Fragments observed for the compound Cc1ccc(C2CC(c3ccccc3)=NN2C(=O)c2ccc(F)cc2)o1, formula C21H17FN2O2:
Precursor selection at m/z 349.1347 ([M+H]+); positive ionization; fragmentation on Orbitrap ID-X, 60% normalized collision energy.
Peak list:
123.034 13
123.024 100 C7H4FO+
113.039 5
